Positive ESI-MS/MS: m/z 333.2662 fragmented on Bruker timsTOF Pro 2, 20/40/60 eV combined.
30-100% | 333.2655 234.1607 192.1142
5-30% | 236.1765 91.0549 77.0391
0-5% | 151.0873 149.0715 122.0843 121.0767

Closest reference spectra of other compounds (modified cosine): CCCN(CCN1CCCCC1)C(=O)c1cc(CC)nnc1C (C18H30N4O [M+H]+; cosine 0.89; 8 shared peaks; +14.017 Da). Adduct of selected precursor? [M+H]+. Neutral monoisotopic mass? 332.2576. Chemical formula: C19H32N4O. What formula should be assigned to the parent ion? C19H33N4O+. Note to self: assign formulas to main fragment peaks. 236.1765 C13H22N3O+, 234.1607 C13H20N3O+, 192.1142 C10H14N3O+, 149.0715 C8H9N2O+, 121.0767 C7H9N2+. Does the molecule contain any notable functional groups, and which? amide, tertiary amine. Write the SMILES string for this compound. CCCN(CCN1CCCCCC1)C(=O)c1cc(CC)nnc1C. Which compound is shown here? N-[2-(azepan-1-yl)ethyl]-6-ethyl-3-methyl-N-propylpyridazine-4-carboxamide.
